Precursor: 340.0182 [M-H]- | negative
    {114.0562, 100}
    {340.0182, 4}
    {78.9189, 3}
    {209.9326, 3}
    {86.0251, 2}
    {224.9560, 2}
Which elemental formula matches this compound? C14H16BrNO4. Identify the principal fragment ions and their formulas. 114.0562 C5H8NO2-, 78.9189 Br-. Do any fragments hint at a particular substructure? 78.9189 = bromide. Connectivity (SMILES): Brc1ccc(OC)c(CC(=O)N(CC(=O)O)C2CC2)c1. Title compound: 2-[2-(5-bromo-2-methoxyphenyl)-N-cyclopropylacetamido]acetic acid. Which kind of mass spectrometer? Bruker timsTOF Pro 2. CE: 20/40/60 eV combined. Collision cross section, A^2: 181.4.
